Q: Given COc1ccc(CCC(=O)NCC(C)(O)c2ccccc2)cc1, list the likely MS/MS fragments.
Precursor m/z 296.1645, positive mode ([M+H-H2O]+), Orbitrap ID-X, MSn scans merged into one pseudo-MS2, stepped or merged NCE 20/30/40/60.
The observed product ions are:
134.0961 100 C9H12N+
121.0645 48 C8H9O+
91.0541 31 C7H7+
117.0697 30 C9H9+
115.0541 28 C9H7+
296.1646 15 C19H22NO2+
78.0463 10 C6H6+
89.0385 6 C7H5+
56.0493 4 C3H6N+
65.0385 4 C5H5+
118.0650 4 C8H8N+
63.0228 4 C5H3+
119.0728 3 C8H9N+
95.0490 2 C6H7O+
